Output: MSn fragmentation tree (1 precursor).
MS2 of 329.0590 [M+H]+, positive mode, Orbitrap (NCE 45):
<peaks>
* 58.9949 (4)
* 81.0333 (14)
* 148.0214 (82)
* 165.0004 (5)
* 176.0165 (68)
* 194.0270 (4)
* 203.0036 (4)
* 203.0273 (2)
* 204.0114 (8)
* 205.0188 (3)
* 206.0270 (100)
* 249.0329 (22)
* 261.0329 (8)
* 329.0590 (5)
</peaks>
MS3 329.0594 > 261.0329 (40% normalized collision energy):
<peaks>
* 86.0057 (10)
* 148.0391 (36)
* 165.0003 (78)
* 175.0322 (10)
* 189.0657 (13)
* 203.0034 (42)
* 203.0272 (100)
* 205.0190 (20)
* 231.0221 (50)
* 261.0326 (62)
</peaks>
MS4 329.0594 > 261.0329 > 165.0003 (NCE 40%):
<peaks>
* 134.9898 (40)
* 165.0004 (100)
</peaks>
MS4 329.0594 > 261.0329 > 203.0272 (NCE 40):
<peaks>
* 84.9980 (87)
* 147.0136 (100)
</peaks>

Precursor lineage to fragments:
C16H13N2O4S+ -(C4H4O)-> C12H9N2O3S+ -(C2H2O2)-> C10H7N2OS+
Q: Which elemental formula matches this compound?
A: C16H12N2O4S
Q: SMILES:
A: O=C(NCc1ccoc1)c1cnc(-c2ccc3c(c2)OCO3)s1
